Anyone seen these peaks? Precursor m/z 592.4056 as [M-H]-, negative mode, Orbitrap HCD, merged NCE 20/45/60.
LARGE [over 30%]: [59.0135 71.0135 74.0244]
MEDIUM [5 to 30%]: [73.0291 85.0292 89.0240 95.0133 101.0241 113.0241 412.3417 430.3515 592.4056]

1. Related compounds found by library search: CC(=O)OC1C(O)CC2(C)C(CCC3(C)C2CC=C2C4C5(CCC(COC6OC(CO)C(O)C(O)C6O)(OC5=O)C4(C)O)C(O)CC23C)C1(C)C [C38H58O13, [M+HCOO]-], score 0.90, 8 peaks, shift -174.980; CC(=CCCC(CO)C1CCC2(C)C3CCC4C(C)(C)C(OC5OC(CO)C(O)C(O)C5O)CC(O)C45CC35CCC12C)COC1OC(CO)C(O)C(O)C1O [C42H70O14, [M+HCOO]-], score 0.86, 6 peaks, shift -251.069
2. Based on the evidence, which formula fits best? C30H59NO10
3. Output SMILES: CC(O)C(CCCCCCCCCCCCCCCCC(O)C(C)NCC(=O)O)OC1OC(CO)C(O)C(O)C1O
